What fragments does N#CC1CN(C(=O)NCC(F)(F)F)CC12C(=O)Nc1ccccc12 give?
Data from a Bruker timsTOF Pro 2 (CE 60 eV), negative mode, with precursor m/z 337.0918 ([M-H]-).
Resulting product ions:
144.046(29)
157.053(1000)
158.060(518)
167.062(37)
169.041(113)
170.048(867)
183.059(22)
185.073(242)
